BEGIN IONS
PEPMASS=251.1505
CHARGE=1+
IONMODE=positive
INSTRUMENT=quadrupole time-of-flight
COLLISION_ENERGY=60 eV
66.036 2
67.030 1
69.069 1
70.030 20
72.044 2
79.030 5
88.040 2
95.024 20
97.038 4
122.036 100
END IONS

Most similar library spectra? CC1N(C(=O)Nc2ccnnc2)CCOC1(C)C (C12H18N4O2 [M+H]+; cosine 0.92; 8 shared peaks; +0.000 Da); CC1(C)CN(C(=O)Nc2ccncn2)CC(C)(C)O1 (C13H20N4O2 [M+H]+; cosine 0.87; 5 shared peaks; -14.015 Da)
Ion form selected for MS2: [M+H]+
Formulas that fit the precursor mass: C12H18N4O2 (+1.0 ppm), C11H23ClN2O2 (-6.3 ppm), C11H22O6 (+6.3 ppm); 7 CHNOPSFCl formulas within 10 ppm
Give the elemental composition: C12H18N4O2
Functional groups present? urea; morpholine
Annotated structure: CC(C)C1CN(C(=O)Nc2ccnnc2)CCO1
